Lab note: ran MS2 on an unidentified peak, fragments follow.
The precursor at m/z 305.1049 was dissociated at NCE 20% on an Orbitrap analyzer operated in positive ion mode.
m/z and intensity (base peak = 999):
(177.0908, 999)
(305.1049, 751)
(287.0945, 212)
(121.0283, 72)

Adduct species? [M+H]+. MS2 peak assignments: 287.0945 C16H16ClN2O+; 177.0908 C11H13O2+; 121.0283 C7H5O2+. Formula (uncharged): C16H17ClN2O2. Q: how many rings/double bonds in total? 9. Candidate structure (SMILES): CCCCOc1ccc(C(=O)Nc2ccc(Cl)cn2)cc1.
